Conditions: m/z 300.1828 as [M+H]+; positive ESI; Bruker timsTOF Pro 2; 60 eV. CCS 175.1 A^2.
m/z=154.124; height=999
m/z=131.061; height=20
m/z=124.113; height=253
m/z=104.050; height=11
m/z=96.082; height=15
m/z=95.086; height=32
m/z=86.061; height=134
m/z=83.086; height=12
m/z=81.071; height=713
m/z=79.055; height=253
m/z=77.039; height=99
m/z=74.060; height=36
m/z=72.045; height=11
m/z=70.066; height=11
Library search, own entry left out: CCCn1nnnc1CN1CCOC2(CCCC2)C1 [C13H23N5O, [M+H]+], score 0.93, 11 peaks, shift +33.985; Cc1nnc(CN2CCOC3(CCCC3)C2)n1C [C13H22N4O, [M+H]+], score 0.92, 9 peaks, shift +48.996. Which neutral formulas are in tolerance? C8H23ClFN9 (+2.1 ppm), C16H21N5O (+3.1 ppm), C15H26ClN3O (-3.1 ppm), C10H23F2N5O3 (-4.6 ppm), C12H27ClFN3O2 (-6.9 ppm); 15 CHNOPSFCl formulas within 10 ppm. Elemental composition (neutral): C16H21N5O. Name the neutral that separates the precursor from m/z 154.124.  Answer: C7H6N4. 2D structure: c1ccc(-n2nnnc2CN2CCOC3(CCCC3)C2)cc1.
